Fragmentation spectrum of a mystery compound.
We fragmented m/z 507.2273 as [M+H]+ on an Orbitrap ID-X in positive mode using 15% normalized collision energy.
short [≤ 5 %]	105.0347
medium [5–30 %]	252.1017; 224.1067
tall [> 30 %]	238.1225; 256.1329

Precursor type [M+H]+; M(neutral) = 507.2273 - 1.0073 = 506.2200 Da.
There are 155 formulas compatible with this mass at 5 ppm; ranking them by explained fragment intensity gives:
C22H28F2N8O4 -0.3 ppm, 100%
C14H32F2N10O6S +1.0 ppm, 100%
C23H32FN6O4P -1.3 ppm, 100%
C24H34N4O6S +0.2 ppm, 99%
C32H30N2O4 -1.1 ppm, 99%
Candidate C32H30N2O4 preferred (-1.1 ppm, RDBE 19); candidates such as C22H28F2N8O4 achieve the same coverage only with more heteroatom kinds.
Fragment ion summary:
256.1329 C16H18NO2+, loss of C16H13NO2
252.1017 C16H14NO2+, loss of C16H17NO2
238.1225 C16H16NO+, loss of C16H15NO3
224.1067 C15H14NO+, loss of C17H17NO3
Bond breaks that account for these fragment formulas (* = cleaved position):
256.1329 *OCC(Cc1ccccc1)NC(=O)c1ccccc1
252.1017 *C(=O)C(Cc1ccccc1)NC(=O)c1ccccc1
238.1225 *CC(Cc1ccccc1)NC(=O)c1ccccc1
Chemical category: Carboxylic acids and derivatives
Taken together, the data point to Asperphenamate (C32H30N2O4; O=C(NC(COC(=O)C(Cc1ccccc1)NC(=O)c1ccccc1)Cc1ccccc1)c1ccccc1).
